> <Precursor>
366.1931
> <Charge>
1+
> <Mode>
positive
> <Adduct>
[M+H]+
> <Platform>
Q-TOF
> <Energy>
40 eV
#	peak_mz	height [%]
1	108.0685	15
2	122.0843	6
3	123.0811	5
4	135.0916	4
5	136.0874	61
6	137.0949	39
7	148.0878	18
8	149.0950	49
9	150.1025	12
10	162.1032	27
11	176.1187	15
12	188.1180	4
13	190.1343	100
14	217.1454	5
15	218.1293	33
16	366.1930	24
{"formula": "C20H23N5O2", "smiles": "COc1ccccc1-c1noc(C2CCN(c3cc(C)nc(C)n3)CC2)n1", "name": "4-{4-[3-(2-methoxyphenyl)-1,2,4-oxadiazol-5-yl]piperidin-1-yl}-2,6-dimethylpyrimidine"}
